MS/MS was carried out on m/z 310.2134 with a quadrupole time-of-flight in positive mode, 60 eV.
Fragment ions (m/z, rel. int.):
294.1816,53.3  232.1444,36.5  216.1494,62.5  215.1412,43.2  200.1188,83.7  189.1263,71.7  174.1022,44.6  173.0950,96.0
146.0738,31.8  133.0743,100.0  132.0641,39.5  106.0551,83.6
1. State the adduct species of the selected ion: [M+H]+
2. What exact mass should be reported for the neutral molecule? 309.2052
3. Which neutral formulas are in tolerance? C14H32NO4P (-2.5 ppm), C16H27N3O3 (+2.9 ppm), C15H32ClNO3 (-3.1 ppm), C14H24FN7 (-5.2 ppm), C16H27F4N (-5.9 ppm); 14 CHNOPSFCl formulas within 10 ppm
4. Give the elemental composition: C16H27N3O3
5. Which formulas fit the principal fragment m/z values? 294.1816 C15H24N3O3+; 232.1444 C13H18N3O+; 216.1494 C13H18N3+; 200.1188 C12H14N3+; 146.0738 C8H8N3+
6. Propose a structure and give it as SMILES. COCc1cc(N2CC(OC)CC2CO)nc(C(C)(C)C)n1
